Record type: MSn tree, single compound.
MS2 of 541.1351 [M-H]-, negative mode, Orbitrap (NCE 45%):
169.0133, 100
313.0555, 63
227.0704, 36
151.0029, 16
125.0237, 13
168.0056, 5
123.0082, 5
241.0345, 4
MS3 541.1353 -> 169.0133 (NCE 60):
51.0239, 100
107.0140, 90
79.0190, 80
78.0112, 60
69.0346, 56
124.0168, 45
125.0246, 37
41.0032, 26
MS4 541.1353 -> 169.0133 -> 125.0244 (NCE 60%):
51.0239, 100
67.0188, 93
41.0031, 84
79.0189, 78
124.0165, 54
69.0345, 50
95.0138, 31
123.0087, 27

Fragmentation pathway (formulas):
C27H25O12- -(C20H20O7)-> C7H5O5- -(CO2)-> C6H5O3-
Question: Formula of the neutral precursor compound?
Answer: C27H26O12
Question: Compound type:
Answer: Stilbenes
Question: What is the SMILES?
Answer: c1(C(=O)OCC2OC(Oc3ccc(C=Cc4cc(O)cc(O)c4)cc3)C(O)C(O)C2O)cc(O)c(O)c(O)c1
Question: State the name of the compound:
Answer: Resveratrol 4'-(6-galloylglucoside)
Question: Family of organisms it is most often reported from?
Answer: Polygonaceae
